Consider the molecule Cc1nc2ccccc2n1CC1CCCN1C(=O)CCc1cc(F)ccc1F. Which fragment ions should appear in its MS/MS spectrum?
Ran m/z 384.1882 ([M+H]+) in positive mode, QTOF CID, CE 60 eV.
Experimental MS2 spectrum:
82.066 [117] C5H8N+
84.082 [999] C5H10N+
101.039 [167] C8H5+
121.045 [306] C8H6F+
125.084 [82] C7H11NO+
127.036 [432] C7H5F2+
141.052 [634] C8H7F2+
252.120 [231] C14H16F2NO+
